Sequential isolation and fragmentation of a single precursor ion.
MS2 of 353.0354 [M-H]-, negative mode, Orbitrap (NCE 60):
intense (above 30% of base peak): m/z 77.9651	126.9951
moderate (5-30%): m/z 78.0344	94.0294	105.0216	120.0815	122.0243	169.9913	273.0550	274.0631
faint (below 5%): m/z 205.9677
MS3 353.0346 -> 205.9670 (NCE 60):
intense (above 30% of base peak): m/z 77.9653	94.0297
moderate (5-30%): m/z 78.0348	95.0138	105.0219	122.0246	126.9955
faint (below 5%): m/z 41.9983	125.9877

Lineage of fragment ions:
C15H14ClN2O4S- -(C9H9NO)-> C6H5ClNO3S-
{"formula": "C15H15ClN2O4S", "smiles": "Cc1cccc(C)c1NC(=O)c1cc(S(N)(=O)=O)c(Cl)cc1O", "name": "Xipamide"}
